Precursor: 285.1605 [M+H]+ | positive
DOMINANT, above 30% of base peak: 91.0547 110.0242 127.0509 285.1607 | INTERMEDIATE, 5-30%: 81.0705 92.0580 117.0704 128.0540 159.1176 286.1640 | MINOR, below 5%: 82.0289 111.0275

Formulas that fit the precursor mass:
C9H22ClFN6O (+1.6 ppm), C17H20N2O2 (+2.6 ppm), C9H25ClN6S (-6.2 ppm); 22 CHNOPSFCl formulas within 10 ppm
So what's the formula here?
C17H20N2O2
Assign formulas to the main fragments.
127.0509 C5H7N2O2+; 110.0242 C5H4NO2+; 91.0547 C7H7+
What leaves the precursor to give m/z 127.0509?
C12H14
Motif-indicating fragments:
91.0547 = benzyl/tropylium
Enter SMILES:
O=C(Cc1ccon1)NCC1(Cc2ccccc2)CCC1
MS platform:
Bruker timsTOF Pro 2
Which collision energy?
20 eV
CCS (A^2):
163.2
